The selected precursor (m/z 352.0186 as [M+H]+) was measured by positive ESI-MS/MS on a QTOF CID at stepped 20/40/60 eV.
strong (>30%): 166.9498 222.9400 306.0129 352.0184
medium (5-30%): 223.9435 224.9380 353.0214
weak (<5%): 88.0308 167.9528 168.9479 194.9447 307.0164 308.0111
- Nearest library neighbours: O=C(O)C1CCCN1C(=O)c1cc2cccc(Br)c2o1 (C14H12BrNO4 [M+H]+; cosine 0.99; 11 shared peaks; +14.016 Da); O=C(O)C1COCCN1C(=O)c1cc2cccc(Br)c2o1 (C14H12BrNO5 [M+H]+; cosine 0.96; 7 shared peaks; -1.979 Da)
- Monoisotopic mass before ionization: 351.0106
- Formula: C15H14BrNO4
- Assigned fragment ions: 306.0129 C14H13BrNO2+, 222.9400 C9H4BrO2+, 166.9498 C7H4Br+
- Losses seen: CH2O2 (formic acid (or H2O + CO)) to 306.0129
- Count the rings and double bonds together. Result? 9
- Annotated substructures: carboxylic acid, amide, benzene ring, pyrrolidine, furan, aryl bromide
- Compound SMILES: CC1(C(=O)O)CCN(C(=O)c2cc3cccc(Br)c3o2)C1
